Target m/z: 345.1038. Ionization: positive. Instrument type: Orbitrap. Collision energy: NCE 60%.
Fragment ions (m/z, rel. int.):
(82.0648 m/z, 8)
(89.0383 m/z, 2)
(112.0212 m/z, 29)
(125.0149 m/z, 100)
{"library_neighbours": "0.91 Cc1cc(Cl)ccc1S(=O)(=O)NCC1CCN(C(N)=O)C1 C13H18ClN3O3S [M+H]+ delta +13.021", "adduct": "[M+H]+", "neutral_mass": "344.0961", "formula": "C15H21ClN2O3S", "groups": "amide, sulfonamide, benzene ring, piperidine, aryl chloride", "smiles": "CN(C)C(=O)C1CCN(S(=O)(=O)Cc2ccc(Cl)cc2)CC1"}
